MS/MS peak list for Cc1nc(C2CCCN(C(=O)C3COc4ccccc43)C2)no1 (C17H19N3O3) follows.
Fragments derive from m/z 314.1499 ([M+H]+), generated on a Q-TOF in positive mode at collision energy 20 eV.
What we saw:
91.0548 2.3%
119.0499 19.8%
126.1034 6.1%
168.1135 100.0%
254.1295 4.1%
272.1400 8.6%
314.1509 96.1%
